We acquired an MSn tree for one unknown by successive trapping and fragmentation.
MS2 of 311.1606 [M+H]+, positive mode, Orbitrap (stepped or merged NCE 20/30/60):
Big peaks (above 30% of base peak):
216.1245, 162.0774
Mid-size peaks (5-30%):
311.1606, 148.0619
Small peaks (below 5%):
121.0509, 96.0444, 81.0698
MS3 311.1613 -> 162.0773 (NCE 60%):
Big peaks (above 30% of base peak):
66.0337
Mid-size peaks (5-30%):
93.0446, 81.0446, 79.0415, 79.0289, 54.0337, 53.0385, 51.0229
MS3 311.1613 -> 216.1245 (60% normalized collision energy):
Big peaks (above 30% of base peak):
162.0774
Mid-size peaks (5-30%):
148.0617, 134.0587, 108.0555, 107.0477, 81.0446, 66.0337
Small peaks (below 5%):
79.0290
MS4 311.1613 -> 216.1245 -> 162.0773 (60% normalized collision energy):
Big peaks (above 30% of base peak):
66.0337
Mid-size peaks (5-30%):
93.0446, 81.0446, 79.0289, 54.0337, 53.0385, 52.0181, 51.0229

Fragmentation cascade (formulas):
C16H19N6O+ -(C9H11NO)-> C7H8N5+
C16H19N6O+ -(C5H5NO)-> C11H14N5+ -(C4H6)-> C7H8N5+
FORMULA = C16H18N6O
SMILES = c1cc(OCC2CCCN(c3ccc4nncn4n3)C2)ccn1
